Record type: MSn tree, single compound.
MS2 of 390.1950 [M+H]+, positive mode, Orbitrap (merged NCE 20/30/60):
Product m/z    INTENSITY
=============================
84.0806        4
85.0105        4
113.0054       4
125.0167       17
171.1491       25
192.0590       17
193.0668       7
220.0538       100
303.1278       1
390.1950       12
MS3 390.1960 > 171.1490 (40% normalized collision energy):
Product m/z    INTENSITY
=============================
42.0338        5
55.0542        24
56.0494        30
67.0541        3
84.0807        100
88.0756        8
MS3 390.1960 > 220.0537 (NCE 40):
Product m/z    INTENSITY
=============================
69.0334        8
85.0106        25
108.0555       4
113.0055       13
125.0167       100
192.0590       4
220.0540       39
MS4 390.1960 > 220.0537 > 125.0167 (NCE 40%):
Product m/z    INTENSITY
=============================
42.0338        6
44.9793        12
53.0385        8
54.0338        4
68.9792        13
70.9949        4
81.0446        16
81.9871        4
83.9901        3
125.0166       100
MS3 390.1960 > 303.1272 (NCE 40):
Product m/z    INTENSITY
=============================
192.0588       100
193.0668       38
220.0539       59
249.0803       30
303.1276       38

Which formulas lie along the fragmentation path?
C19H28N5O2S+ -(C10H9N3OS)-> C9H19N2O+
C19H28N5O2S+ -(C9H18N2O)-> C10H10N3OS+ -(C5H5NO)-> C5H5N2S+
C19H28N5O2S+ -(C4H9NO)-> C15H19N4OS+
FORMULA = C19H27N5O2S
SMILES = Cc1nc(-c2ccn(C)n2)sc1CC(=O)N1CCC(N2CCOCC2)CC1
